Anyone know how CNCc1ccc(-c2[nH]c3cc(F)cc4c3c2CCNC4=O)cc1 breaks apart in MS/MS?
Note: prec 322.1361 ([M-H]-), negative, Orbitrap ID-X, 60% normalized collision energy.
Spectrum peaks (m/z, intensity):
[292.101, 100] C18H13FN2O-; [291.093, 14] C18H12FN2O-; [41.998, 13] CNO-; [249.095, 5] C17H12FN-; [248.087, 5] C17H11FN-; [223.080, 4] C15H10FN-; [290.086, 3] C18H11FN2O-; [277.077, 3] C17H10FN2O-; [236.086, 3] C16H11FN-; [247.080, 3] C17H10FN-; [234.072, 3] C16H9FN-; [306.104, 2] C18H13FN3O-
